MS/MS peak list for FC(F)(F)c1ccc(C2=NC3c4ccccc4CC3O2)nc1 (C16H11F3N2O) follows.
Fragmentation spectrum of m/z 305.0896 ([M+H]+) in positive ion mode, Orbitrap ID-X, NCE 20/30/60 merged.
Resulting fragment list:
质荷比	相对强度	归属
91.0542	2.3	C7H7+
105.0698	7.9	C8H9+
115.0541	100.0	C9H7+
133.0647	35.3	C9H9O+
164.0318	34.0
173.0322	5.2	C7H4F3N2+
192.0267	4.2	C10H4F2NO+
277.0950	3.8	C15H12F3N2+
287.0794	2.9	C16H10F3N2+
305.0898	66.5	C16H12F3N2O+
